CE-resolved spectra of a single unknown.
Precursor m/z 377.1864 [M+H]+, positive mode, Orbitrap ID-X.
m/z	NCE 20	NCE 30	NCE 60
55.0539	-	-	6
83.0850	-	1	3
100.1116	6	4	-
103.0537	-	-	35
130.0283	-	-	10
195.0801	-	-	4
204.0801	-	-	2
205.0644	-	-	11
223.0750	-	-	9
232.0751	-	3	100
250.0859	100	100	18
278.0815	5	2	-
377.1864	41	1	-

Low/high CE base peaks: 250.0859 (C16H12NO2+) / 232.0751 (C16H10NO+).
fragments	250.0859 C16H12NO2+; 232.0751 C16H10NO+; 205.0644 C15H9O+; 130.0283 C8H4NO+; 103.0537 C8H7+
formula	C23H24N2O3
smiles	O=C(NC1CCCCC1)C(Cc1ccccc1)N1C(=O)c2ccccc2C1=O
